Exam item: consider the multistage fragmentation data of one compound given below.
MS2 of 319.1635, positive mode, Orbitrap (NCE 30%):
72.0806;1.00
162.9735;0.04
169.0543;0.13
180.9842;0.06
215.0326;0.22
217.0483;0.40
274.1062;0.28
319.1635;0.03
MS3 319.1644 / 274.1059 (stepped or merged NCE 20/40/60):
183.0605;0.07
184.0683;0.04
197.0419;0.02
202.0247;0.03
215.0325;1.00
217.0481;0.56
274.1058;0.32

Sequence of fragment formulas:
C18H24FN2S+, minus C2H7N gives C16H17FNS+
adduct	[M+H]+
formula	C18H23FN2S
smiles	CN(C)CCN(C)Cc1ccccc1Sc1ccccc1F
